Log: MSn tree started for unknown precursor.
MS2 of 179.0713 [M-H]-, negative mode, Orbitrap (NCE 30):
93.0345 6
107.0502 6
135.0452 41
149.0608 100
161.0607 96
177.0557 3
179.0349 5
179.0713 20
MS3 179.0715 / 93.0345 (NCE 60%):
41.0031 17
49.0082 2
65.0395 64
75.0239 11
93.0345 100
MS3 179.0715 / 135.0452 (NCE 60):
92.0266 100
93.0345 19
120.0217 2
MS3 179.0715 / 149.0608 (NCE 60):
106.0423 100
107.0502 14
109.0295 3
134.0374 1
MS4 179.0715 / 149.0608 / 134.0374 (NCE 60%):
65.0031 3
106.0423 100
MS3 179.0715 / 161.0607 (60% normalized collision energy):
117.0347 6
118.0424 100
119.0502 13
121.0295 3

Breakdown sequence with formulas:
C10H11O3-, minus C4H6O2 gives C6H5O-
C10H11O3-, minus C2H4O gives C8H7O2-
C10H11O3-, minus CH2O gives C9H9O2-, minus CH3 gives C8H6O2-
C10H11O3-, minus H2O gives C10H9O2-
FORMULA: C10H12O3
CLASS: Carbonyl compounds
SMILES: CC(=O)c1ccc(O)c(CCO)c1
